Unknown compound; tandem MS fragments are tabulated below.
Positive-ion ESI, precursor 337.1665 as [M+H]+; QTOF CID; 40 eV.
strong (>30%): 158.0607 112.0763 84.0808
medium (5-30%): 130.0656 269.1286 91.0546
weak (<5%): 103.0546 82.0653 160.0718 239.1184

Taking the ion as [M+H]+, the neutral mass is 337.1665 - 1.0073 = 336.1592 Da.
Filtering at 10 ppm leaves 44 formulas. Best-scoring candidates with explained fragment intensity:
C16H21FN4O3 -1.6 ppm, 97%
C19H20N4O2 +1.8 ppm, 99%
C12H17FN10O +6.4 ppm, 99%
Tied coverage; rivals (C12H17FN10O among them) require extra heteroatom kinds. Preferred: C19H20N4O2, +1.8 ppm, RDBE 12.
MS2 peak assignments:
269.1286 C16H17N2O2+, loss of C3H4N2
158.0607 C10H8NO+, loss of C9H13N3O
130.0656 C9H8N+, loss of C10H13N3O2
112.0763 C6H10NO+, loss of C13H11N3O
91.0546 C7H7+, loss of C12H14N4O2
84.0808 C5H10N+, loss of C14H11N3O2
These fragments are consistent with 3-(4-methylphenyl)-5-{2-[(1H-pyrazol-1-yl)methyl]pyrrolidine-1-carbonyl}-1,2-oxazole, C19H20N4O2 (Cc1ccc(-c2cc(C(=O)N3CCCC3Cn3cccn3)on2)cc1).
